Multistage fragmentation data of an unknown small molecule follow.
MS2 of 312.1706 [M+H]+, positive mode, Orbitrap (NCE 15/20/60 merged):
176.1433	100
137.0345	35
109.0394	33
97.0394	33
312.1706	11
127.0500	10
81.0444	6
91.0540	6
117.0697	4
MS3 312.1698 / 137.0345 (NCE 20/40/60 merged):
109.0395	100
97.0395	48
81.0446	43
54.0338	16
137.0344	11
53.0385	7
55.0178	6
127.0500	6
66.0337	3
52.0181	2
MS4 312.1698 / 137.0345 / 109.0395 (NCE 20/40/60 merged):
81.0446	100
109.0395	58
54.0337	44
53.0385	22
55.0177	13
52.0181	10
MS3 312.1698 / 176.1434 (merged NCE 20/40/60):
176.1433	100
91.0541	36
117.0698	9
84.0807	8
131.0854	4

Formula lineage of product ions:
C18H22N3O2+, minus C12H17N gives C6H5N2O2+, minus CO gives C5H5N2O+
C18H22N3O2+, minus C6H4N2O2 gives C12H18N+
{"formula": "C18H21N3O2", "smiles": "O=C(Cn1ncccc1=O)N1CCC(Cc2ccccc2)CC1"}
